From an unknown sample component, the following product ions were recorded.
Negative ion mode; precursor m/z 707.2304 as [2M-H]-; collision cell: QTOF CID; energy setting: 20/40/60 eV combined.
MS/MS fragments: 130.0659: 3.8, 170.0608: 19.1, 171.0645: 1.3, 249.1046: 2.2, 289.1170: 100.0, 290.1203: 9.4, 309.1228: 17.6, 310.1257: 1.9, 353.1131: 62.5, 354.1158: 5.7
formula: C17H17F3N2O3
rdbe: 9
smiles: FC(F)(F)C1(C(=O)O)CCN(C(=O)Cn2c(C)cc3ccccc32)C1
